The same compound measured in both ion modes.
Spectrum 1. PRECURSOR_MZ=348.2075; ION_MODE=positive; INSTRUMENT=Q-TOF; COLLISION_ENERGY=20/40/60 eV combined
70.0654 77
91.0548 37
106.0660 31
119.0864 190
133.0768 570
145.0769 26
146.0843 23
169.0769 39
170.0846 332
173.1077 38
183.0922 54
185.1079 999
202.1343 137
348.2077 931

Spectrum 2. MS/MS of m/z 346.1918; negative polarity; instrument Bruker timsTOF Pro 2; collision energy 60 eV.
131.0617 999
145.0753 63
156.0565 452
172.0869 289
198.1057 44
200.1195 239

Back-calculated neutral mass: 347.2002 from 348.2075 as [M+H]+, 347.1991 from 346.1918 as [M-H]-.
Which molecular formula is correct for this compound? C22H25N3O. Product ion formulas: from the [M+H]+ precursor, 202.1343 C12H16N3+, 185.1079 C12H13N2+, 170.0846 C11H10N2+, 133.0768 C8H9N2+, 119.0864 C9H11+. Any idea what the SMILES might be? Cc1ccc(C)c(CC(=O)N2CCCC2c2nc3cc(C)ccc3[nH]2)c1.
